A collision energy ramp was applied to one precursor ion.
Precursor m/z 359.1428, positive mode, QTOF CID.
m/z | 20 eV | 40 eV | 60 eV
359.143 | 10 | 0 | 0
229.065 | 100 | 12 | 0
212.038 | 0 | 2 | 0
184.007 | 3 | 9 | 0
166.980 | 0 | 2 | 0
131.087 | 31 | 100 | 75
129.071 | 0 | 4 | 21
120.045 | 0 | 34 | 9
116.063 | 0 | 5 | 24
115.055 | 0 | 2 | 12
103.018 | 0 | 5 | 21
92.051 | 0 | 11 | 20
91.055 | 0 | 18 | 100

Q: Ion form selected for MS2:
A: [M+H]+
Q: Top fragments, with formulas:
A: 131.087 C10H11+; 129.071 C10H9+; 120.045 C7H6NO+; 116.063 C9H8+; 115.055 C9H7+; 103.018 C7H3O+; 91.055 C7H7+
Q: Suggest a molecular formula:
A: C19H22N2O3S
Q: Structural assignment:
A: CN(C)S(=O)(=O)c1cccc(C(=O)NC2(C)Cc3ccccc3C2)c1
Q: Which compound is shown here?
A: 3-(dimethylsulfamoyl)-N-(2-methyl-2,3-dihydro-1H-inden-2-yl)benzamide
